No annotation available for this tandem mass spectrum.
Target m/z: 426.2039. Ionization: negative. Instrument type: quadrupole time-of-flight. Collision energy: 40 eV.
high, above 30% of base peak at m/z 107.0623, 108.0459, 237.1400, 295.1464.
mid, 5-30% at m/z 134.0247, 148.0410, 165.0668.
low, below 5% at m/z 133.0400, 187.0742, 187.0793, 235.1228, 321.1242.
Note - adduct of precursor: [M+HCOO]-
Exact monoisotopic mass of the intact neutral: 381.2052
Give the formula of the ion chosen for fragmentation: C23H28N3O5-
Deduce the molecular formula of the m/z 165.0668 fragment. C8H9N2O2-
Which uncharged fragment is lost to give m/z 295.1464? C5H9NO3
MolecularFormula: C22H27N3O3
Structural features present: amide; urea; benzene ring
Top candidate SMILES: CCCNC(=O)Nc1cccc(OCC(=O)NC2CCCc3ccccc32)c1
